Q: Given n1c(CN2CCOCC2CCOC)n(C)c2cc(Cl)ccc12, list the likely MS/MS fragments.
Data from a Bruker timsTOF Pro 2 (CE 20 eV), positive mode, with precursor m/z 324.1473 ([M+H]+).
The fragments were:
mz,intensity,formula
324.148,100,C16H23ClN3O2+
179.038,55,C9H8ClN2+
100.076,43,C5H10NO+
158.118,27,C8H16NO2+
CCS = 172.5
